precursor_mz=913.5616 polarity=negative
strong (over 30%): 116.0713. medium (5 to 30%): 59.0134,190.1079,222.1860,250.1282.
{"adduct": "[M+HCOO]-", "formula": "C46H80N2O13", "precursor_ion": "C47H81N2O15-", "class": "Organic oxygen compounds > Organooxygen compounds > Carbohydrates and carbohydrate conjugates", "groups": "lactone, ketone, alcohol, methoxy, tertiary amine, piperidine", "smiles": "CCC1OC(=O)CC(O)C(C)C(OC2OC(C)C(O)C(N(C)C)C2O)C(CCN2CC(C)CC(C)C2)CC(C)C(=O)C=CC(C)=CC1COC1OC(C)C(O)C(OC)C1OC", "name": "Tilmicosin", "instrument": "Orbitrap ID-X", "collision_energy": "NCE 15"}
